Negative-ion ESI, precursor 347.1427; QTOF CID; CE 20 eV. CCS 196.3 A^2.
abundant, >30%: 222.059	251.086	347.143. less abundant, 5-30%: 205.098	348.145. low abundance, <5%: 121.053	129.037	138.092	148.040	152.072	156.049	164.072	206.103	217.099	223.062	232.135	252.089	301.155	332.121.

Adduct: [M-H]-
Candidate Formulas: C18H24N2O3S (-2.3 ppm), C10H26ClFN6O2S (-3.1 ppm), C14H23F2N4O2P (-7.7 ppm); 68 CHNOPSFCl formulas within 10 ppm
Formula: C18H24N2O3S
Smiles: COc1ccc(NC(=O)C2CSCN2C(=O)C2CCCC2)c(C)c1
Name: 3-cyclopentanecarbonyl-N-(4-methoxy-2-methylphenyl)-1,3-thiazolidine-4-carboxamide
